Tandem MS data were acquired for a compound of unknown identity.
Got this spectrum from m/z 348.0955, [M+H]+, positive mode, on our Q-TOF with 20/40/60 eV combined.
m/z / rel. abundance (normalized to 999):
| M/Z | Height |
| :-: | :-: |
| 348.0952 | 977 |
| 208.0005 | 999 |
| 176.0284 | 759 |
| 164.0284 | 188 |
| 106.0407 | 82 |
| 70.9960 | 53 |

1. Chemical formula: C15H17N5OS2
2. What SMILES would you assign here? CC(C)(C)c1nnc(CSCc2csc(-c3ncccn3)n2)o1
